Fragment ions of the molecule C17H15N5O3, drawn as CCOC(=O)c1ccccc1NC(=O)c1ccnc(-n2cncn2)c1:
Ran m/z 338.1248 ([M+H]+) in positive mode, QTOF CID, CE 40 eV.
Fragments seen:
265.0724 999
223.0506 319 C13H7N2O2+
146.0328 137
195.0561 90 C12H7N2O+
118.0408 47
292.0838 33 C15H10N5O2+
237.0778 20
